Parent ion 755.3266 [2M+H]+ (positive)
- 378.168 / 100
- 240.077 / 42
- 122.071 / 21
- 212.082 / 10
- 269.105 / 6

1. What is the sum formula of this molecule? C19H19N7O2
2. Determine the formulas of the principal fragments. 378.168 C19H20N7O2+; 269.105 C14H13N4O2+; 240.077 C13H10N3O2+; 212.082 C12H10N3O+; 122.071 C6H8N3+
3. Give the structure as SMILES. Cc1nn(C)c2nc(-c3ccco3)cc(C(=O)NCc3nnc4n3CCC4)c12
4. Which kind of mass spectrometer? Bruker timsTOF Pro 2
5. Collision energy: 60 eV
6. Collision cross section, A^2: 256.8
